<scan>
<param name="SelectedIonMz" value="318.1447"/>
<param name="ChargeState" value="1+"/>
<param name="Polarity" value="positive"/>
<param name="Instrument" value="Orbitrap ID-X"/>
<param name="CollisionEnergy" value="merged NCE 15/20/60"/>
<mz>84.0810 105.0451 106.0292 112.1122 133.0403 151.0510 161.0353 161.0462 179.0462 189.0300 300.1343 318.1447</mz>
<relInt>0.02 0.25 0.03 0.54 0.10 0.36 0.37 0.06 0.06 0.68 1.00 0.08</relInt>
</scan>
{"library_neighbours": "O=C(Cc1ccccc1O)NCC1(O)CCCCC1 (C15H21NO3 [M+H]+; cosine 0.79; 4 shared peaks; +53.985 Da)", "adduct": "[M+H]+", "formula": "C16H19N3O4", "fragments": "300.1343 C16H18N3O3+, 189.0300 C9H5N2O3+, 161.0353 C8H5N2O2+, 133.0403 C7H5N2O+, 112.1122 C7H14N+", "groups": "amide; alcohol; benzene ring; pyrrolidine", "smiles": "CC(C)(O)C1CCCN1C(=O)c1ccc2[nH]c(=O)c(=O)[nH]c2c1"}
